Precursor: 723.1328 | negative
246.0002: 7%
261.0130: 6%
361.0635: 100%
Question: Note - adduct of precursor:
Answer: [2M-H]-
Question: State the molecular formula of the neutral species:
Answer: C14H19ClN2O5S
Question: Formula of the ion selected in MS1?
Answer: C28H37Cl2N4O10S2-
Question: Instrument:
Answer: Bruker timsTOF Pro 2
Question: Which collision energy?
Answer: 40 eV
Question: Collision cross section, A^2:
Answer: 243.0
